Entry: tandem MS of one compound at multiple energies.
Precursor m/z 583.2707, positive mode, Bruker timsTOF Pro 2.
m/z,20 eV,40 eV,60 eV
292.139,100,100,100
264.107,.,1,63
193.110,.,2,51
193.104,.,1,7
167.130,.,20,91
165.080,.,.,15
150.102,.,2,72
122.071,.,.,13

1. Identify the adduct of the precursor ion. [2M+H]+
2. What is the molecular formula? C11H16F3N5O
3. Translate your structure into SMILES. Cn1c(CNC(=O)NCC(F)(F)F)nnc1C1CCC1
